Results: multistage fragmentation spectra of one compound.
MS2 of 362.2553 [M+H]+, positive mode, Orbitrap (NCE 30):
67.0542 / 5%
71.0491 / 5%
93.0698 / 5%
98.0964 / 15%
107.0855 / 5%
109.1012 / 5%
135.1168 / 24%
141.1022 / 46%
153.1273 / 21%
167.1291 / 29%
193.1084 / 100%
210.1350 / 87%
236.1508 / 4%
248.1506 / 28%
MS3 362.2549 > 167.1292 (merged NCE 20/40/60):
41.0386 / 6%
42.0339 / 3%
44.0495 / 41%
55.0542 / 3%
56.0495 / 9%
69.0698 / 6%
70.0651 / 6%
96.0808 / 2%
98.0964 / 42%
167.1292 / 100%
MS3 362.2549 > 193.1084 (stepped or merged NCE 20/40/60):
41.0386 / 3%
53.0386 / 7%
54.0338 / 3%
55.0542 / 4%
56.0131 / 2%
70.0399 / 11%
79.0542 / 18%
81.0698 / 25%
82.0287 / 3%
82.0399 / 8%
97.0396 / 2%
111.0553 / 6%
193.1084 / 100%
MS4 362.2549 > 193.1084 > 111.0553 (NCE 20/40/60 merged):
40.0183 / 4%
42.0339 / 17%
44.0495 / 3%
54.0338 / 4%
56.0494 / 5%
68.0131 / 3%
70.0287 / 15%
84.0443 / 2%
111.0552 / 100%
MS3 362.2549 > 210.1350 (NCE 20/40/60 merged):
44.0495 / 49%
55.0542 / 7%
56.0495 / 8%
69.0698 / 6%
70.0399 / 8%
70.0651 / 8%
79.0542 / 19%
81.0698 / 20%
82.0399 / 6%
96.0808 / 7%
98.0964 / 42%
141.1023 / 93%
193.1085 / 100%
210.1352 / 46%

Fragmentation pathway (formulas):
C19H32N5O2+ -(C11H17NO2)-> C8H15N4+
C19H32N5O2+ -(C10H19NO)-> C9H13N4O+ -(C4H6N2)-> C5H7N2O+
C19H32N5O2+ -(C10H16O)-> C9H16N5O+
1. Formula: C19H31N5O2
2. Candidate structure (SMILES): O=C(NC1CCOC2(CCCCC2)C1)N1CCCC(Cn2ccnn2)C1
